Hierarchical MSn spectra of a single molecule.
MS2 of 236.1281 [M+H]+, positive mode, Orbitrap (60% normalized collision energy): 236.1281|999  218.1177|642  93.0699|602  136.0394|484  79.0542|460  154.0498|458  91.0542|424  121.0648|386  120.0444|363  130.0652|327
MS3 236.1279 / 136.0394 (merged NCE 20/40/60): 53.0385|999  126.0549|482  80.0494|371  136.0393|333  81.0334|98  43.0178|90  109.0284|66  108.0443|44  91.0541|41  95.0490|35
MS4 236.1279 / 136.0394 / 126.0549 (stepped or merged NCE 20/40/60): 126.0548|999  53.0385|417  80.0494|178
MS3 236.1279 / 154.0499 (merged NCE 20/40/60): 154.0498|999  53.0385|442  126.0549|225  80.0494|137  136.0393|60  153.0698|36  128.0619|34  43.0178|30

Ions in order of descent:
C13H18NO3+, minus C6H12O gives C7H6NO2+
C13H18NO3+, minus C6H10 gives C7H8NO3+
1. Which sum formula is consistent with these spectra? C13H17NO3
2. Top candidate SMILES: CC(C)C1CCc2[nH]c(=O)c(C(=O)O)cc2C1
